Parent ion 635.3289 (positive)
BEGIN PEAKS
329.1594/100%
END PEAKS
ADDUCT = [2M+Na]+
FORMULA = C15H22N4O3
INSTRUMENT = Bruker timsTOF Pro 2
COLLISION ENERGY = 20 eV
CCS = 239.1
